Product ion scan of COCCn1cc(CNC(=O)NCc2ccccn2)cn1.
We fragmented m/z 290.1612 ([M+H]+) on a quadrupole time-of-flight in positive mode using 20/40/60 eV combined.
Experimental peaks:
(156.114,10.4) C7H14N3O+; (139.087,100.0) C7H11N2O+; (135.056,33.4) C7H7N2O+; (127.088,3.4) C6H11N2O+; (109.077,59.9) C6H9N2+; (95.061,4.2) C5H7N2+; (92.050,64.1) C6H6N+; (81.045,17.1) C4H5N2+
